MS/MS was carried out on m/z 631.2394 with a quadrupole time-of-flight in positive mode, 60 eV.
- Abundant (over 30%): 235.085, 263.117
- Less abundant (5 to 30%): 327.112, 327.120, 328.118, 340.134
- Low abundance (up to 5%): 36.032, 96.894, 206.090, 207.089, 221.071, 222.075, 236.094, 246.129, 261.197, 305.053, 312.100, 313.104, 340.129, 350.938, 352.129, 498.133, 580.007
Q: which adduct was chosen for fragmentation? [2M+Na]+
If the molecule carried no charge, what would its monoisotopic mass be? 304.1245
Empirical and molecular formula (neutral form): C16H20N2O2S
Write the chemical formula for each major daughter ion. 235.085 C13H12N2NaO+
What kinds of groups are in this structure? amide; benzene ring; pyridine
Annotated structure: Cc1cc(C(=O)NCCCS(C)=O)c2nccc(C)c2c1
